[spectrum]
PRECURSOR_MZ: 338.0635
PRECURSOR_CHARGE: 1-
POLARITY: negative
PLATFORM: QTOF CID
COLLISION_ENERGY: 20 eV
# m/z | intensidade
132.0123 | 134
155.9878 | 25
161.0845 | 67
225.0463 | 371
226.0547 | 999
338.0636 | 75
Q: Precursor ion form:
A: [M-H]-
Q: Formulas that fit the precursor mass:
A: C14H17N3O3S2 (-1.1 ppm), C10H14FN3O9 (-1.9 ppm), C12H17ClF2N3O2P (-2.1 ppm), C10H13N9OS2 (+6.9 ppm); 91 CHNOPSFCl formulas within 10 ppm
Q: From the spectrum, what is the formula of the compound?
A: C14H17N3O3S2
Q: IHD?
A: 8
Q: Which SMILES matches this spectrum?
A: C1(CNS(=O)(=O)c2ccc(OCc3nnc(C)s3)cc2)CC1
Q: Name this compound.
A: N-(cyclopropylmethyl)-4-[(5-methyl-1,3,4-thiadiazol-2-yl)methoxy]benzene-1-sulfonamide
